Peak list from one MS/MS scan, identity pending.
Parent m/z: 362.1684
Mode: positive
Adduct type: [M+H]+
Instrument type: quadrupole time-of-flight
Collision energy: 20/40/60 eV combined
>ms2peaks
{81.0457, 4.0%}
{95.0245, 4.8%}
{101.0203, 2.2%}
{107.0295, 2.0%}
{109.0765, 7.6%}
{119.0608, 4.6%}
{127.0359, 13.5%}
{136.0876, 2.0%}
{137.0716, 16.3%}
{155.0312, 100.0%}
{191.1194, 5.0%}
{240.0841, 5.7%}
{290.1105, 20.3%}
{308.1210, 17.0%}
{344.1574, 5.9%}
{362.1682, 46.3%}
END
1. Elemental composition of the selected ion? C19H22F2N3O2+
2. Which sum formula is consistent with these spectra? C19H21F2N3O2
3. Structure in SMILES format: Cc1ccc(F)c(C(=O)NC2CCOC2c2ccnn2CC2CC2)c1F
